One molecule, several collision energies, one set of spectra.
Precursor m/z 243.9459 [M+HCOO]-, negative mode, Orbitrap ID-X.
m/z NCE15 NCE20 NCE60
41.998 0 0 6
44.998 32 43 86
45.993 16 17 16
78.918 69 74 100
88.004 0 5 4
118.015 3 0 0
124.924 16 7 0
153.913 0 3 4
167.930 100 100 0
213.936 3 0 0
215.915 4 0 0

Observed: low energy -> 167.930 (C2H3BrNO3-) base peak; high energy -> 78.918 (Br-) base peak.
formula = C3H6BrNO4
name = bronopol
smiles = OCC(Br)(CO)[N+](=O)[O-]
